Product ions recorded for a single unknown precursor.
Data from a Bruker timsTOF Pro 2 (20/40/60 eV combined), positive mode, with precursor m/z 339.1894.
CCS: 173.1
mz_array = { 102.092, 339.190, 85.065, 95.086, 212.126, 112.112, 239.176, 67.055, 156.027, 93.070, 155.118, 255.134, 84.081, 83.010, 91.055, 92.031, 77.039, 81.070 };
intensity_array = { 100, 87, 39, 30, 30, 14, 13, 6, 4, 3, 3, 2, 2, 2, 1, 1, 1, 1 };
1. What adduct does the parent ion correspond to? [M+H]+
2. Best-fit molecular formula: C15H25F3N2O3
3. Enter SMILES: CC1(NC(=O)NCC2CCCCC2OCC(F)(F)F)CCOC1
4. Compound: 3-(3-methyloxolan-3-yl)-1-{[2-(2,2,2-trifluoroethoxy)cyclohexyl]methyl}urea
